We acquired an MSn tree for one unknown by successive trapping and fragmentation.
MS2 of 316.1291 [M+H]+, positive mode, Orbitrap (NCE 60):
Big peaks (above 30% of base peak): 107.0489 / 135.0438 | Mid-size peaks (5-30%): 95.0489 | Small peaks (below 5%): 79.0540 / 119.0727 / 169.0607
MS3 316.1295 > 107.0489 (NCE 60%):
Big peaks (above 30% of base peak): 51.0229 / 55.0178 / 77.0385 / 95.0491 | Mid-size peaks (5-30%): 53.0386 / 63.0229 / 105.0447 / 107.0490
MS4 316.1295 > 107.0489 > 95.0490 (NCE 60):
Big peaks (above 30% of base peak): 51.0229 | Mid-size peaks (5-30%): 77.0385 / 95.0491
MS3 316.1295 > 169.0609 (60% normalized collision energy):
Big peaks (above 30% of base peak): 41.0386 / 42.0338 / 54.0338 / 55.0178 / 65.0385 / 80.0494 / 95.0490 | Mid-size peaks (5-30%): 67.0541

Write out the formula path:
C16H18N3O4+ -(C9H11N3O3)-> C7H7O+ -(C)-> C6H7O+
{"formula": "C16H17N3O4", "smiles": "Cc1n[nH]c(=O)c(C(=O)N(C)Cc2ccc(C(=O)O)cc2)c1C"}
